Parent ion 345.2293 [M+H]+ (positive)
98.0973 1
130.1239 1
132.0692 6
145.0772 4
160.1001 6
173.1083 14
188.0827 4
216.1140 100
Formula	C19H28N4O2
Precursor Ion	C19H29N4O2+
Fragments	216.1140 C12H14N3O+; 188.0827 C10H10N3O+; 173.1083 C11H13N2+; 160.1001 C10H12N2+; 132.0692 C8H8N2+
Rdbe	8
Name	N-[2-(1-ethyl-1H-1,3-benzodiazol-2-yl)ethyl]-3-methoxy-4-methylpiperidine-1-carboxamide
Smiles	CCn1c(CCNC(=O)N2CCC(C)C(OC)C2)nc2ccccc21
Instrument	Bruker timsTOF Pro 2
Collision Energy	40 eV
Ccs	185.5
